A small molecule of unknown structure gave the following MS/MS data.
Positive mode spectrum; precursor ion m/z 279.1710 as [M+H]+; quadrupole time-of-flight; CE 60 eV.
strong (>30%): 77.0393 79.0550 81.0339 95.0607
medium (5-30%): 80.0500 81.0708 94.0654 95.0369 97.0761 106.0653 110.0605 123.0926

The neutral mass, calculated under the [M+H]+ assumption, is 279.1710 - 1.0073 = 278.1637 Da.
13 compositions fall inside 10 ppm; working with C15H22N2O3 (+2.4 ppm; RDBE 6).
Peak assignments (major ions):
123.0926 C7H11N2+, loss of C8H12O3
97.0761 C5H9N2+, loss of C10H14O3
95.0607 C5H7N2+, loss of C10H16O3
81.0708 C6H9+, loss of C9H14N2O3
81.0339 C5H5O+, loss of C10H18N2O2
79.0550 C6H7+, loss of C9H16N2O3
77.0393 C6H5+, loss of C9H18N2O3
Putative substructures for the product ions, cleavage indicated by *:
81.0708 *CCC1(*)CCC1
81.0339 *CC1CCC(*)O1
79.0550 *CCC1(*)CCC1
Identified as COCCC1(c2noc(C3CC4CCC3O4)n2)CCC1 (molecular formula C15H22N2O3).
